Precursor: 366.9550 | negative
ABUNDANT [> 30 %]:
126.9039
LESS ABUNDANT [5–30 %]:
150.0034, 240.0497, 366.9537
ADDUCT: [M-H]-
FORMULA: C11H8F3IN2O
FRAGMENTS: 240.0497 C11H7F3N2O-; 150.0034 C4HF3N2O-; 126.9039 I-
DIAGNOSTIC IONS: 126.9039 = iodide
SMILES: Cc1cc(I)ccc1-n1[nH]c(C(F)(F)F)cc1=O
INSTRUMENT: Orbitrap ID-X
COLLISION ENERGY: NCE 45%
